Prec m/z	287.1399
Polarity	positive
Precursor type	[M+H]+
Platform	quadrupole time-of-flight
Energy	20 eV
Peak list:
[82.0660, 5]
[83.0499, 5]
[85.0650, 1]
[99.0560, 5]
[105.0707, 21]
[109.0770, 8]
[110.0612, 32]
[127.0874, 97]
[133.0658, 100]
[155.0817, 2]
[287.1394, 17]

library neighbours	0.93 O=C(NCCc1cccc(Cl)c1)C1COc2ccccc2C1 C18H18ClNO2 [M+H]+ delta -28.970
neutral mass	286.1317
formula	C16H18N2O3
fragments	133.0658 C9H9O+, 127.0874 C6H11N2O+, 109.0770 C6H9N2+, 105.0707 C8H9+, 99.0560 C4H7N2O+
smiles	Cc1cccc2c1OC(c1nc(C3CCOCC3)no1)C2
name	5-(7-methyl-2,3-dihydro-1-benzofuran-2-yl)-3-(oxan-4-yl)-1,2,4-oxadiazole
